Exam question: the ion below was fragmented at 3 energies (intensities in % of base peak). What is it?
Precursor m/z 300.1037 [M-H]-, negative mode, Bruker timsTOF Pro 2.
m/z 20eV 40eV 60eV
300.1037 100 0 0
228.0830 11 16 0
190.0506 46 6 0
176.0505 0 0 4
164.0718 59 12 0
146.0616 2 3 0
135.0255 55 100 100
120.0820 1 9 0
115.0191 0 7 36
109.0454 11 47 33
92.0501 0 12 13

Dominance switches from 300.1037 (C17H15FNO3-) to 135.0255 (C8H4FO-) across the collision energy range.
Which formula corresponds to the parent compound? C17H16FNO3
Which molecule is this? 3-{4-[2-(3-fluorophenyl)acetamido]phenyl}propanoic acid
SMILES: O=C(O)CCc1ccc(NC(=O)Cc2cccc(F)c2)cc1
